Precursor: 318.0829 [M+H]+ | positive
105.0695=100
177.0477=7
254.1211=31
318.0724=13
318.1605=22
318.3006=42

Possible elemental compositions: C13H19NO4S2 (+0.2 ppm), C16H16ClN3S (+0.9 ppm), C12H17FN3O2PS (-2.2 ppm); 28 CHNOPSFCl formulas within 5 ppm. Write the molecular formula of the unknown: C13H19NO4S2. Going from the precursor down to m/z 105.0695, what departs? C5H11NO4S2. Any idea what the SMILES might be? C(c1cccc(C)c1)S(=O)(=O)N1CCC(S(C)(=O)=O)C1. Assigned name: 1-((3-methylbenzyl)sulfonyl)-3-(methylsulfonyl)pyrrolidine. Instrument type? Orbitrap ID-X. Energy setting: 20% (normalized).
